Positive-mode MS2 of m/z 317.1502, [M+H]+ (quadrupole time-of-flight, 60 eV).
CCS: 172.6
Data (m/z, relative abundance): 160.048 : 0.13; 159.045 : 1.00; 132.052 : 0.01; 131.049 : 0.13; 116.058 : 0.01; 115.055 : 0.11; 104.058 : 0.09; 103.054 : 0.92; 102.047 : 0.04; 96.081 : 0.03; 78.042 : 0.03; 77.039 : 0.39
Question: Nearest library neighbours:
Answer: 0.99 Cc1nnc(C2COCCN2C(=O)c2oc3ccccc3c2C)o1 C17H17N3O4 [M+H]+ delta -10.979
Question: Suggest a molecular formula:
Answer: C17H20N2O4
Question: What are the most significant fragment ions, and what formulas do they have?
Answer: 159.045 C10H7O2+; 131.049 C9H7O+; 115.055 C9H7+; 103.054 C8H7+; 102.047 C8H6+; 96.081 C6H10N+; 77.039 C6H5+
Question: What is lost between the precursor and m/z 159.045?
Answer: C7H14N2O2
Question: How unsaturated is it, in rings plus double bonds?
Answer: 9
Question: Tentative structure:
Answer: Cc1c(C(=O)N2CCCC(O)(CC(N)=O)C2)oc2ccccc12
